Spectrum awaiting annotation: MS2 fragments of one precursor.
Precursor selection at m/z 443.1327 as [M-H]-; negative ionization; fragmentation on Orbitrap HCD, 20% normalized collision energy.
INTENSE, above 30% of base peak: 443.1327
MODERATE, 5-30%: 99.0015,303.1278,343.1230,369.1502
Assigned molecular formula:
C20H24N6O2S2
What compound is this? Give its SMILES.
Cc1cccc(C(=O)NC(c2nnc(SCC(=O)Nc3nccs3)n2C)C(C)C)c1
